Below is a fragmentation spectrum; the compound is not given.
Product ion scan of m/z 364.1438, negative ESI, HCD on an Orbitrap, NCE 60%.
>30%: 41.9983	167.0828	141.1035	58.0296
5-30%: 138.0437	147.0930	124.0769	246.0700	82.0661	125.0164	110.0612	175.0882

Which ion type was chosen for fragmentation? [M-H]-. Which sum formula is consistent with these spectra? C18H24ClN3O3. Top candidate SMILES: CNC(=O)C1(NC(=O)CC(NC(C)=O)c2ccc(Cl)cc2)CCCC1.
